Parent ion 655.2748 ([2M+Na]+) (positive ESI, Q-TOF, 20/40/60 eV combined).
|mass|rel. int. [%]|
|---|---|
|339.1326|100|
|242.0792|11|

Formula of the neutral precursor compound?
C17H20N2O4
Label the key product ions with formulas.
339.1326 C17H20N2NaO4+, 242.0792 C12H13NNaO3+
Enter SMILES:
O=C(O)C1CCCN1C(=O)Cc1ccc(N2CCCC2=O)cc1
